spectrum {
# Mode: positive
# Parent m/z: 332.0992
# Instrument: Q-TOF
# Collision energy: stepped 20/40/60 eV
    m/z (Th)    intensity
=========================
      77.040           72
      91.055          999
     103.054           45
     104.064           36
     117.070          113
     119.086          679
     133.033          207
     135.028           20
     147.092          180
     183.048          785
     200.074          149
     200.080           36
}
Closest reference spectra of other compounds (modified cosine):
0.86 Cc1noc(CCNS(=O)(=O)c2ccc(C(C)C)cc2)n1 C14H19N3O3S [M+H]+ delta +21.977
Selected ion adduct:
[M+H]+
How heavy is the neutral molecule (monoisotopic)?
331.0912
Which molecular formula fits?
C14H21NO4S2
What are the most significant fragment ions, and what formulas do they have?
183.048 C9H11O2S+; 119.086 C9H11+; 91.055 C7H7+
Marker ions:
91.055 = benzyl/tropylium; 77.040 = phenyl
Structure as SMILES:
CCCc1ccc(S(=O)(=O)NC2(C)CCS(=O)(=O)C2)cc1
Name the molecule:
N-(3-methyl-1,1-dioxo-1lambda6-thiolan-3-yl)-4-propylbenzene-1-sulfonamide
